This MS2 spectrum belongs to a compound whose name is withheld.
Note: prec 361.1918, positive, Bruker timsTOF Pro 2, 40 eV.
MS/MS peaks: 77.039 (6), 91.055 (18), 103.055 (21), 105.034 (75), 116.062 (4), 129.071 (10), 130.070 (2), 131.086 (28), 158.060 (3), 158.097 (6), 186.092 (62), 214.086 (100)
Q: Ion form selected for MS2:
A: [M+H]+
Q: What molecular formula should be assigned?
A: C23H24N2O2
Q: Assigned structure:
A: O=C(CCCc1ncc(-c2ccccc2)o1)NCC1(c2ccccc2)CC1
